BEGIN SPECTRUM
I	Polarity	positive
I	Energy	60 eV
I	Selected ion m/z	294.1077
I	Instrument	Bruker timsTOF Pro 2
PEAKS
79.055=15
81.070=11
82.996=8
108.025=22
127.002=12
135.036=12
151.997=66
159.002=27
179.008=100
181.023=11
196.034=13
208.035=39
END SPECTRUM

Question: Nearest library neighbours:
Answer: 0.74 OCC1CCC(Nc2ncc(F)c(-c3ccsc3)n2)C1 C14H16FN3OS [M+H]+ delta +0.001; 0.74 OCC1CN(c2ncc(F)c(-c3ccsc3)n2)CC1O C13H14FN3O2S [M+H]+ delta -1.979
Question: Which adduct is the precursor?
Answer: [M+H]+
Question: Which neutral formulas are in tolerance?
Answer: C16H20ClNS (-0.3 ppm), C14H16FN3OS (+2.1 ppm), C12H21FNO2PS (-3.6 ppm), C8H18F3N3O3S (-5.7 ppm); 35 CHNOPSFCl formulas within 10 ppm
Question: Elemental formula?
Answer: C14H16FN3OS
Question: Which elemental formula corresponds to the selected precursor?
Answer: C14H17FN3OS+
Question: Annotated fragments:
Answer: 208.035 C9H7FN3S+, 196.034 C8H7FN3S+, 179.008 C8H4FN2S+, 159.002 C8H3N2S+, 135.036 C7H4FN2+
Question: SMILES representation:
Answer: OC1CCCC1CNc1ncc(F)c(-c2ccsc2)n1
